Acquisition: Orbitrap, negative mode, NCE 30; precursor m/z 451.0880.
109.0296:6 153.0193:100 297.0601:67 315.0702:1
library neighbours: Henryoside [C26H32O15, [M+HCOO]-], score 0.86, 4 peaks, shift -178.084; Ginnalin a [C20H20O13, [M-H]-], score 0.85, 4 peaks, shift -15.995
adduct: [M-H]-
neutral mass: 452.0955
formula: C20H20O12
fragments: 297.0601 C13H13O8-, 153.0193 C7H5O4-, 109.0296 C6H5O2-
class: Benzenoids > Benzene and substituted derivatives > Benzoic acids and derivatives
smiles: O=C(OCC1OC(OC(=O)c2ccc(O)c(O)c2)C(O)C(O)C1O)c1ccc(O)c(O)c1
